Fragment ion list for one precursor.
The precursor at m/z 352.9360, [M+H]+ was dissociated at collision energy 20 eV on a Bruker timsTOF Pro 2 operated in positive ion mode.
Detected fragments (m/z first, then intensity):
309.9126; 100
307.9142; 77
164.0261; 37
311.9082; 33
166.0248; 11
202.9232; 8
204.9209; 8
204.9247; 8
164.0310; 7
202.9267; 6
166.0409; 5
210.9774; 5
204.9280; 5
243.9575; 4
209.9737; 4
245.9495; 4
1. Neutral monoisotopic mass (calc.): 351.9284
2. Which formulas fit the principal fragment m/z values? 307.9142 C9H8BrClNO2S+
3. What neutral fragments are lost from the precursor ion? CH3NO (formamide (or NH3 + CO)) to 307.9142
4. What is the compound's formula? C10H10BrClN2O3S
5. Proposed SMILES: NC(=O)C1(NS(=O)(=O)c2cc(Br)ccc2Cl)CC1
